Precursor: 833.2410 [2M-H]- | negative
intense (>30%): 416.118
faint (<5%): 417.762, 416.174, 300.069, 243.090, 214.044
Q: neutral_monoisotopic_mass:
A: 417.1259
Q: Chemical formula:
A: C22H19N5O2S
Q: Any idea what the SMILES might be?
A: Cc1noc2nc(C(C)C)cc(C(=O)Nc3ncc(Cc4ccc(C#N)cc4)s3)c12
Q: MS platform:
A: Bruker timsTOF Pro 2
Q: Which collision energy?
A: 20/40/60 eV combined
Q: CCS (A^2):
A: 281.6
